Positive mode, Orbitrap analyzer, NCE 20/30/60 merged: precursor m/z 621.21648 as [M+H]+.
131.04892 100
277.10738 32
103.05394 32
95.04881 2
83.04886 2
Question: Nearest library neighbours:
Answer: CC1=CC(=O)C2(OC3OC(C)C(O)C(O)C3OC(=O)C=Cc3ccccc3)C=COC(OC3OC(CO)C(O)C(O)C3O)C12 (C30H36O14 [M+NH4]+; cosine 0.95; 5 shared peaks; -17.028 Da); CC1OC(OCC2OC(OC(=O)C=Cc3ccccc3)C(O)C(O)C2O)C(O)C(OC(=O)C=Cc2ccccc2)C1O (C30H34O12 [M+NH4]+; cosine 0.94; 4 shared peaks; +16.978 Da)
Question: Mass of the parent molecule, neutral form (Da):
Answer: 620.2105
Question: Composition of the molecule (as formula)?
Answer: C30H36O14
Question: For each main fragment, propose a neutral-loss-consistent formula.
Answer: 277.10738 C15H17O5+, 131.04892 C9H7O+, 103.05394 C8H7+
